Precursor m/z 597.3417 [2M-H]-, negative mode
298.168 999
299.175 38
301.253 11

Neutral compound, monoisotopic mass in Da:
299.1746
What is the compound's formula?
C16H21N5O
Formula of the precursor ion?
C32H41N10O2-
Instrument:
Bruker timsTOF Pro 2
Collision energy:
20 eV
CCS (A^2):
239.5
